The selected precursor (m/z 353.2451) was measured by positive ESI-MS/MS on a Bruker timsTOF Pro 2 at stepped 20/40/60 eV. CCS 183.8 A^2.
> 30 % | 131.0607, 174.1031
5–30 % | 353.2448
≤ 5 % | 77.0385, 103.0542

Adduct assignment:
[M+H]+
Composition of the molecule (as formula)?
C20H28N6
Precursor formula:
C20H29N6+
Annotate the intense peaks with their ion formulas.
174.1031 C10H12N3+; 131.0607 C8H7N2+; 77.0385 C6H5+
Unsaturation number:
10
Moieties:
tertiary amine; benzene ring; piperidine; pyrazole
Connectivity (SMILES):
CN(Cc1ccc2cn[nH]c2c1)CC1CCCN(C)C1c1ccnn1C
